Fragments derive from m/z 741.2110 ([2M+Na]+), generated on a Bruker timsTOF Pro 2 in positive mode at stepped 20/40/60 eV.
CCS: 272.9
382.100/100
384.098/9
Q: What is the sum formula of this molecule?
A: C18H18FN3O2S
